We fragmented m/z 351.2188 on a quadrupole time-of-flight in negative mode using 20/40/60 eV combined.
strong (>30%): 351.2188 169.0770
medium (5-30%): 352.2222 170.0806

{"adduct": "[M-H]-", "formula": "C21H28N4O", "fragments": "169.0770 C11H9N2-", "smiles": "c1cccc(-c2ncc(C(=O)NCC(C)N3CCC(C)CC3)c(C)n2)c1"}
